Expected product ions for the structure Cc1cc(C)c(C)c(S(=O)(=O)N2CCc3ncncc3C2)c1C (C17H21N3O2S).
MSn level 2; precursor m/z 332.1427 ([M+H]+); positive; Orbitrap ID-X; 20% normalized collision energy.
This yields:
mass 107.060 intensity 0.17 assignment C6H7N2+ | mass 134.071 intensity 0.04 assignment C7H8N3+ | mass 135.079 intensity 0.05 assignment C7H9N3+ | mass 332.143 intensity 1.00 assignment C17H22N3O2S+
